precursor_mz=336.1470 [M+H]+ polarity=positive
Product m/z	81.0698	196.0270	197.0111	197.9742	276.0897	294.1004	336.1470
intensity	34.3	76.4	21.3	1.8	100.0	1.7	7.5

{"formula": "C17H22ClN3O2", "rdbe": "8", "smiles": "CC(C)OC1CCC(NC(=O)c2ncc3cc(Cl)ccn23)CC1", "instrument": "Orbitrap ID-X", "collision_energy": "20% (normalized)"}
